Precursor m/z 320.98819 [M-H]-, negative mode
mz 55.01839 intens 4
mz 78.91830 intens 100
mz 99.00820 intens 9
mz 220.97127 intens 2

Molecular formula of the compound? C13H11BrN2O3. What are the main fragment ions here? 99.00820 C4H3O3-; 78.91830 Br-; 55.01839 C3H3O-. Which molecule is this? 4-[(5-bromo-8-quinolinyl)amino]-4-oxobutanoic acid. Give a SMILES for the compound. O=C(O)CCC(=O)Nc1ccc(Br)c2cccnc12. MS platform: Orbitrap ID-X. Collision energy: NCE 60.
